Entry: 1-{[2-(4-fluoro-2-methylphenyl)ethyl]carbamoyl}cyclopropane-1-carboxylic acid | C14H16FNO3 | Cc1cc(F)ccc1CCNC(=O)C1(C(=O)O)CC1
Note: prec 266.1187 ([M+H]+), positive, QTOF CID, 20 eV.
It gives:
137.077/100%(C9H10F+) 248.109/94%(C14H15FNO2+) 97.029/21%(C5H5O2+) 180.083/18%(C10H11FNO+) 266.119/15%(C14H17FNO3+) 113.023/14%(C5H5O3+)
123.061/13%(C8H8F+) 230.098/9%(C14H13FNO+)
CCS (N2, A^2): 156.7
